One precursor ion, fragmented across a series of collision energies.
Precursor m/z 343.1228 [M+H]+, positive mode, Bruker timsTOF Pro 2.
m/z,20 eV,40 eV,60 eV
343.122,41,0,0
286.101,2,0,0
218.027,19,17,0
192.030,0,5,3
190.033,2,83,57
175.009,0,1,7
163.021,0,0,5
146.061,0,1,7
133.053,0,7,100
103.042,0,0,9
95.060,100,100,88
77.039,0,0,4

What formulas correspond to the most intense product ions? 218.027 C11H8NO2S+; 190.033 C10H8NOS+; 95.060 C5H7N2+
What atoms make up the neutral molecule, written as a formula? C17H18N4O2S
Enter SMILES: COc1ccc(-c2ncc(C(=O)N(C)Cc3nccn3C)s2)cc1
Proposed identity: 2-(4-methoxyphenyl)-N-methyl-N-[(1-methyl-1H-imidazol-2-yl)methyl]-1,3-thiazole-5-carboxamide
